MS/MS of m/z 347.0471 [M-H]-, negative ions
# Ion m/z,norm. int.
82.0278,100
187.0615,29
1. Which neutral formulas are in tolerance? C11H19ClF2N2O2S2 (-0.2 ppm), C15H14ClN4O2P (+0.2 ppm), C16H14Cl2N4O (-0.3 ppm), C13H10FN6O3P (+2.2 ppm), C14H9F5N2O3 (+3.0 ppm); 67 CHNOPSFCl formulas within 5 ppm
2. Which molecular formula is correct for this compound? C16H14Cl2N4O
3. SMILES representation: c1cc(Cl)cc(Cl)c1COc1cccc(CNc2ncn[nH]2)c1
4. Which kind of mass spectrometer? Orbitrap ID-X
5. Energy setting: NCE 60
